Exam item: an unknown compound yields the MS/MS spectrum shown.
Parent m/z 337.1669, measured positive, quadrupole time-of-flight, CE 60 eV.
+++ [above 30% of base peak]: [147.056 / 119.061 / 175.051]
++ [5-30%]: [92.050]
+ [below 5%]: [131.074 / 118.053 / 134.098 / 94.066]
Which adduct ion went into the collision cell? [M+H]+. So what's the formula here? C19H20N4O2. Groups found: amide; benzene ring; pyridine; pyrrolidine; imidazole. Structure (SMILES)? Cc1cccc(C2CCCN2C(=O)c2ccc3c(c2)[nH]c(=O)n3C)n1.
